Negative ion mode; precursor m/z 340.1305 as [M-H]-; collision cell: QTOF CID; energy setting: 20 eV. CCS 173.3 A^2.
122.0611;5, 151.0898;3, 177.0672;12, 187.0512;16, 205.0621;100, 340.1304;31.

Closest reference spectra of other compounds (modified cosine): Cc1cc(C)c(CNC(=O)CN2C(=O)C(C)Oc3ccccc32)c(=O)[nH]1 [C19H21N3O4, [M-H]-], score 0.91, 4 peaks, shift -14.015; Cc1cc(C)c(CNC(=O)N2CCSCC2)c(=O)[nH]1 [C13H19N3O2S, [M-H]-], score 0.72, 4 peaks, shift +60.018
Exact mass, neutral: 341.1376
Formula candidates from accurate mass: C18H19N3O4 (+0.6 ppm), C12H25Cl2N5O2 (-2.2 ppm), C13H28ClN3OS2 (+4.5 ppm); 58 CHNOPSFCl formulas within 10 ppm
Chemical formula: C18H19N3O4
Precursor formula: C18H18N3O4-
In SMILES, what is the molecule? Cc1cc(C)c(CNC(=O)CN2C(=O)COc3ccccc32)c(=O)[nH]1
